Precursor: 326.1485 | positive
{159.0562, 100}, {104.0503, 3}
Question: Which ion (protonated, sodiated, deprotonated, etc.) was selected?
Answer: [M+H]+
Question: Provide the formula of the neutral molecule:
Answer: C16H18F3N3O
Question: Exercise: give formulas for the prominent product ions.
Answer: 159.0562 C9H7N2O+
Question: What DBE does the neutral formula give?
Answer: 8
Question: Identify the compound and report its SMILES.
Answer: C1CCCCN(C(=O)c2nn(C)c3ccccc23)C1C(F)(F)F
Question: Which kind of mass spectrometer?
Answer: Bruker timsTOF Pro 2
Question: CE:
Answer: 40 eV
Question: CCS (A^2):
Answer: 167.2
